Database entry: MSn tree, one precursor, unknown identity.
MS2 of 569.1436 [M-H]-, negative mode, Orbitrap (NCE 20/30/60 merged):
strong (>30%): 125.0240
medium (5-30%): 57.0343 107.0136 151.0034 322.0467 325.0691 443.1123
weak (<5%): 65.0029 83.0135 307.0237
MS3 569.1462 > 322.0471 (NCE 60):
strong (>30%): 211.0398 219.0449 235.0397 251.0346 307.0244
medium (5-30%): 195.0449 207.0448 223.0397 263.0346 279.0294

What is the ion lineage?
C32H25O10- -(C14H15O4)-> C18H10O6-
- Composition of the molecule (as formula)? C32H26O10
- Structural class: Phenylpropanoids and polyketides > Flavonoids > Biflavonoids and polyflavonoids
- Name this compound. (-)-CHAMAEJASMENIN B
- Resolved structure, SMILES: COc1ccc(C2Oc3cc(O)cc(O)c3C(=O)C2C2C(=O)c3c(O)cc(O)cc3OC2c2ccc(OC)cc2)cc1
